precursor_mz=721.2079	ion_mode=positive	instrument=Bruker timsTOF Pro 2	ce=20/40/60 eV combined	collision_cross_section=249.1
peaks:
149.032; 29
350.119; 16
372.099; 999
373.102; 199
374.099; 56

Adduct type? [2M+Na]+. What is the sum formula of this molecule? C16H19N3O4S. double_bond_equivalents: 9. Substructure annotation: ester, methoxy, aniline nitrogen, sulfonamide, benzene ring, pyrazole. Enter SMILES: COC(=O)c1cn[nH]c1S(=O)(=O)N1CCCCc2cccc(C)c21.
